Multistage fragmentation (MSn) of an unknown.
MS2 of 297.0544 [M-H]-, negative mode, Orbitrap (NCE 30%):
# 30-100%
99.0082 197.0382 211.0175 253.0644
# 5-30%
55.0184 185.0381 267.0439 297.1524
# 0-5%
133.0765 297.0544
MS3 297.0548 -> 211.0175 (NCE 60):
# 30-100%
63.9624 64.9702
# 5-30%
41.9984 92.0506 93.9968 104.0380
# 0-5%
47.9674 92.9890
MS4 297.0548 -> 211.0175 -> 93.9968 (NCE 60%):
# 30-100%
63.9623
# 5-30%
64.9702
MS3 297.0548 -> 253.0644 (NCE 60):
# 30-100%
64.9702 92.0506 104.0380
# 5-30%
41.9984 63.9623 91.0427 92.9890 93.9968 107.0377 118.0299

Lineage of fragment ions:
C12H13N2O5S- -(C4H6O2)-> C8H7N2O3S- -(C7H3NO)-> CH4NO2S-
C12H13N2O5S- -(CO2)-> C11H13N2O3S-
FORMULA	C12H14N2O5S
SMILES	CNS(=O)(=O)c1ccc(N2CC(C(=O)O)CC2=O)cc1
